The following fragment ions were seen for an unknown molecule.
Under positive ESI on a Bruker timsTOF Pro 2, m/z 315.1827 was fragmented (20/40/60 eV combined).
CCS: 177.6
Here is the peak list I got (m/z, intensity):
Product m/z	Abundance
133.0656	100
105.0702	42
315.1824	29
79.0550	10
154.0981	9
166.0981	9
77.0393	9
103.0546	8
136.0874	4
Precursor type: [M+H]+. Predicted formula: C17H22N4O2. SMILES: Cc1ccc(C(=O)NCC2CCOC2c2nnc(C)[nH]2)c(C)c1.
